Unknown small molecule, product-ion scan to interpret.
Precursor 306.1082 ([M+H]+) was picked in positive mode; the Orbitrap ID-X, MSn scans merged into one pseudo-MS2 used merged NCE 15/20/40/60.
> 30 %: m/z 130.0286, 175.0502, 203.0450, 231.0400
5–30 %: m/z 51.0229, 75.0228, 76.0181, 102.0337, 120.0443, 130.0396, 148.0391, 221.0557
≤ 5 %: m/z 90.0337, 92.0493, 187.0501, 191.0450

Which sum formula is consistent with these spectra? C14H15N3O5
SMILES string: COCCNC(=O)Cn1nc(C(=O)O)c2ccccc2c1=O
